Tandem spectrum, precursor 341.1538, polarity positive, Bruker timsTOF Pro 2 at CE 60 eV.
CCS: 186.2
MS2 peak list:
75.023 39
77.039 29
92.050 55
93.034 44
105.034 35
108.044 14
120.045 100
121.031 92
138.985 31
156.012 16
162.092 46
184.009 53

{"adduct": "[M+H]+", "neutral_mass": "340.1457", "formula": "C16H24N2O4S", "diagnostic_ions": "105.034 = benzoyl; 77.039 = phenyl", "smiles": "O=S(=O)(NC(C)C)c1ccc(C(=O)N2CCC(C)C(O)C2)cc1", "name": "4-(3-hydroxy-4-methylpiperidine-1-carbonyl)-N-(propan-2-yl)benzene-1-sulfonamide"}
